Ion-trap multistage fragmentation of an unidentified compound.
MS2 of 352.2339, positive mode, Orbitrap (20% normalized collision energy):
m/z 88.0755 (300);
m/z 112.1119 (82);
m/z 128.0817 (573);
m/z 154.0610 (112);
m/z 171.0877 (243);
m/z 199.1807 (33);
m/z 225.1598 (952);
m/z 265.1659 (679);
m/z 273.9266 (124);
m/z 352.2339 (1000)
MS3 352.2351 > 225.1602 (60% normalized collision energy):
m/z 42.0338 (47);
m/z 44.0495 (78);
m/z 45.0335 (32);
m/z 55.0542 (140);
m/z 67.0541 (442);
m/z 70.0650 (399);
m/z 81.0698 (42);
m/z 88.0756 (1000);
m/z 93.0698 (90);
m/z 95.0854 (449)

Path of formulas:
C17H30N5O3+ -(C5H9N3O)-> C12H21N2O2+
- What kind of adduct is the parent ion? [M+H]+
- Based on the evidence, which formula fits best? C17H29N5O3
- Structure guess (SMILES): Cc1noc(CCNC(=O)NCC2(N3CCOCC3)CCCCC2)n1
